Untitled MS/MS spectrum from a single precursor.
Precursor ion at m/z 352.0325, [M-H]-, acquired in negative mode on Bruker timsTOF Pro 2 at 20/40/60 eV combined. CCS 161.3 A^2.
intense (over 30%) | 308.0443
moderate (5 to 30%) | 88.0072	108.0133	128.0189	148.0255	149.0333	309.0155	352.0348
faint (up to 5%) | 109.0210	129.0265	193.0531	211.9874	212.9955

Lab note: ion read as [M-H]-, so M = 352.0325 + 1.0073 = 353.0398 Da.
Elemental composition C10H10F3N5O4S (-2.2 ppm, RDBE 7), picked from 127 formulas within 10 ppm.
Which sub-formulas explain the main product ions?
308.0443 C9H9F3N5O2S-, loss of carbon dioxide (CO2)
212.9955 C5H4F3N2O2S-, loss of C5H5N3O2
149.0333 C5H4F3N2-, loss of C5H5N3O4S
129.0265 C5H3F2N2-, loss of C5H6FN3O4S
109.0210 C5H2FN2-, loss of C5H7F2N3O4S
88.0072 C5N2-, loss of C5H9F3N3O4S
Here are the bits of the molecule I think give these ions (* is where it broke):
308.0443 *c1c(NS(=O)(=O)c2cnn(CC(F)(F)F)c2)cnn1C
212.9955 *S(=O)(=O)c1cnn(CC(F)(F)F)c1
149.0333 *c1cnn(CC(F)(F)F)c1
Spectrum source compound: Cn1ncc(NS(=O)(=O)c2cnn(CC(F)(F)F)c2)c1C(=O)O, C10H10F3N5O4S.
